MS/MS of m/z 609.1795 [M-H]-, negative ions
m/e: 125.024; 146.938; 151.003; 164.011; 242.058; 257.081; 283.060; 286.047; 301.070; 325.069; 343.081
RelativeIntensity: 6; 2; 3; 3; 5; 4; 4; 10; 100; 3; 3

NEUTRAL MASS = 610.1898
CANDIDATE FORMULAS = C34H31N2O7P (-0.2 ppm), C16H39ClF3N8O5PS2 (+0.8 ppm), C29H34F3N2O5PS (-1.7 ppm), C25H30F3N8O3PS (+2.7 ppm), C28H34O15 (-4.9 ppm); 452 CHNOPSFCl formulas within 5 ppm
FORMULA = C28H34O15
CLASS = Flavonoids / Flavonoid glycosides
NP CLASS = Shikimates and Phenylpropanoids > Flavonoids > Flavanones
GROUPS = ketone; phenol; alcohol; methoxy; glycoside; benzene ring
SMILES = COc1ccc(C2CC(=O)c3c(O)cc(OC4OC(CO)C(O)C(O)C4OC4OC(C)C(O)C(O)C4O)cc3O2)cc1O
NAME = Neohesperidin
INSTRUMENT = Orbitrap ID-X
COLLISION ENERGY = 45% (normalized)
